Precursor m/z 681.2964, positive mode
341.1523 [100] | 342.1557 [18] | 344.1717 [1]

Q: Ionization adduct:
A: [2M+H]+
Q: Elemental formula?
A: C17H17FN6O
Q: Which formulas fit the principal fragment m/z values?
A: 341.1523 C17H18FN6O+
Q: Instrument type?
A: Bruker timsTOF Pro 2
Q: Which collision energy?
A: 20 eV
Q: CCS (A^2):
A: 243.1
